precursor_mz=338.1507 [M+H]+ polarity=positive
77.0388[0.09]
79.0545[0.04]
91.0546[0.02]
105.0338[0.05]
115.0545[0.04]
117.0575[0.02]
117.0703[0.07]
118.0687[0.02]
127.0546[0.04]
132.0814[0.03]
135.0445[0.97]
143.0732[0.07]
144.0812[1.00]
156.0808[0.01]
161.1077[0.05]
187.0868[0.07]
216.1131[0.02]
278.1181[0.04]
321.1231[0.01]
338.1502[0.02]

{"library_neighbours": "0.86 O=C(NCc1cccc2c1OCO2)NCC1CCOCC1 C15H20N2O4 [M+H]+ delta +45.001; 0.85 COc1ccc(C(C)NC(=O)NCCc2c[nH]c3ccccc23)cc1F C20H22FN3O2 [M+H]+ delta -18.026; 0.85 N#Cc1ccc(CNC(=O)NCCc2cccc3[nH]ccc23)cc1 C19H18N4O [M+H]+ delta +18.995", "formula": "C19H19N3O3", "fragments": "187.0868 C11H11N2O+, 144.0812 C10H10N+, 143.0732 C10H9N+, 135.0445 C8H7O2+, 77.0388 C6H5+", "rdbe": "12", "smiles": "O=C(NCCc1c[nH]c2ccccc12)NCc1ccc2c(c1)OCO2", "name": "1-[(1,3-dioxaindan-5-yl)methyl]-3-[2-(1H-indol-3-yl)ethyl]urea", "instrument": "Bruker timsTOF Pro 2", "collision_energy": "stepped 20/40/60 eV", "ccs": "175.3"}
